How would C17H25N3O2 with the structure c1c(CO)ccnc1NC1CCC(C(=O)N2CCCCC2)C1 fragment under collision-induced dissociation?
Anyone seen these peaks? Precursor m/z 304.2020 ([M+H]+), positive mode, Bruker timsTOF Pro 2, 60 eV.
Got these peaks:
- LARGE (> 30 %): 125.0711 [C6H9N2O+]	108.0446 [C6H6NO+]	151.0507
- MEDIUM (5–30 %): 149.0716 [C8H9N2O+]	69.0702 [C5H9+]	95.0606 [C5H7N2+]	112.0759 [C6H10NO+]	80.0497 [C5H6N+]	90.0339 [C6H4N+]	67.0545 [C5H7+]	86.0966 [C5H12N+]	107.0605 [C6H7N2+]	163.0865 [C9H11N2O+]	191.1188 [C11H15N2O+]
- SMALL (≤ 5 %): 219.1128 [C12H15N2O2+]	145.0768 [C9H9N2+]	95.0492 [C6H7O+]
CCS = 175.4
